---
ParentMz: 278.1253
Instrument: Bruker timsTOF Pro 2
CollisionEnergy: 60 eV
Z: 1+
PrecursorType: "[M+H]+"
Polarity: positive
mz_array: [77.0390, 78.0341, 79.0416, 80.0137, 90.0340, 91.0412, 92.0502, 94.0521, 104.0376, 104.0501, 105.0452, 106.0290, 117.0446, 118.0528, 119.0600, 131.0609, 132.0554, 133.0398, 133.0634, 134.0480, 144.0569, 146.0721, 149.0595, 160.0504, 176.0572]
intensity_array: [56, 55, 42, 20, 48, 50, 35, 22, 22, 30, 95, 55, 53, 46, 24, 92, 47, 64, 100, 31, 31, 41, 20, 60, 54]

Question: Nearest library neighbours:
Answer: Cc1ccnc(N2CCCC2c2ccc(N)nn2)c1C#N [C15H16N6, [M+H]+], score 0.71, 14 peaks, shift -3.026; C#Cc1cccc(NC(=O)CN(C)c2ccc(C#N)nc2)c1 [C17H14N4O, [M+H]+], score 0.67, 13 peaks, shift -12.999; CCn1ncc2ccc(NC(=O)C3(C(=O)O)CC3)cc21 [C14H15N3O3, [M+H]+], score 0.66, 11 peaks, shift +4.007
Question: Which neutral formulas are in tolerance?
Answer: C12H15N5O3 (+1.9 ppm), C12H23NO2S2 (+3.6 ppm), C11H19NO7 (+6.8 ppm), C12H15F4N3 (-7.9 ppm); 15 CHNOPSFCl formulas within 10 ppm
Question: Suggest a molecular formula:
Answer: C12H15N5O3
Question: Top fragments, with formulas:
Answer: 176.0572 C7H6N5O+; 160.0504 C8H6N3O+; 91.0412 C6H5N+; 90.0340 C6H4N+; 77.0390 C6H5+
Question: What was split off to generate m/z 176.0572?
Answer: C5H10O2
Question: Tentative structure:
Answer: CCOCC(=O)Nc1ccc(OC)c(-n2cnnn2)c1
